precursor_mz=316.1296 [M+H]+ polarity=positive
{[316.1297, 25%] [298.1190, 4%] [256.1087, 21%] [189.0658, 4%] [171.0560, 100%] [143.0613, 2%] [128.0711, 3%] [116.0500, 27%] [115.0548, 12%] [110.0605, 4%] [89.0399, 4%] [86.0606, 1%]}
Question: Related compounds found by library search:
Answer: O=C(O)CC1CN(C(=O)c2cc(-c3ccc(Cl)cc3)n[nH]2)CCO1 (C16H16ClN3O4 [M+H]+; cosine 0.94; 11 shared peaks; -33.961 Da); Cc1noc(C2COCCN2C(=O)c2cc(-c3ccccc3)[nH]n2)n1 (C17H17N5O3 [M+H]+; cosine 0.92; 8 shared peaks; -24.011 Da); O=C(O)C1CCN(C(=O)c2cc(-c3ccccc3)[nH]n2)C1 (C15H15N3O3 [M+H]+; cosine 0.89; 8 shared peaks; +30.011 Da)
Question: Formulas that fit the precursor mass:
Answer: C16H17N3O4 (+1.3 ppm), C15H20F2NO2P (+7.5 ppm), C12H13N9O2 (+9.8 ppm); 43 CHNOPSFCl formulas within 10 ppm
Question: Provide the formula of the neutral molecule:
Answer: C16H17N3O4
Question: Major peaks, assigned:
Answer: 298.1190 C16H16N3O3+, 256.1087 C14H14N3O2+, 171.0560 C10H7N2O+
Question: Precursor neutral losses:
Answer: H2O (water) to 298.1190, C2H4O2 (acetic acid) to 256.1087
Question: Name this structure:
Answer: 2-[4-(5-phenyl-1H-pyrazole-3-carbonyl)morpholin-2-yl]acetic acid
Question: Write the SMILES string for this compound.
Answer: c1cccc(-c2cc(C(=O)N3CCOC(CC(=O)O)C3)n[nH]2)c1
Question: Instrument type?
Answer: Bruker timsTOF Pro 2
Question: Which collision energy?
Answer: stepped 20/40/60 eV
Question: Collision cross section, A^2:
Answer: 171.1
